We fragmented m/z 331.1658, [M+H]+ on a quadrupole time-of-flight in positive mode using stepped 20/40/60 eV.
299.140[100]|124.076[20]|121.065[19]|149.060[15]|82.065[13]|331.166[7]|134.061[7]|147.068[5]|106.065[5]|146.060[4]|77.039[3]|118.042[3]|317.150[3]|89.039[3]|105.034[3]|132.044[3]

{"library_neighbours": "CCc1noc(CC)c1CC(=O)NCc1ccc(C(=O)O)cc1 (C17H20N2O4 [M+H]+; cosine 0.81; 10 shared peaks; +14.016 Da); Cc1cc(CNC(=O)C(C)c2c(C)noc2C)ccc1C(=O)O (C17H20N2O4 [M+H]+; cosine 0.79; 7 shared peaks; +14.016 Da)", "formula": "C18H22N2O4", "fragments": "299.140 C17H19N2O3+, 149.060 C9H9O2+, 147.068 C9H9NO+, 134.061 C8H8NO+, 124.076 C7H10NO+, 121.065 C8H9O+, 106.065 C7H8N+, 82.065 C5H8N+", "diagnostic_ions": "77.039 = phenyl", "groups": "ester; amide; methoxy; benzene ring", "smiles": "COC(=O)c1ccc(CNC(=O)CC(C)c2c(C)noc2C)cc1"}
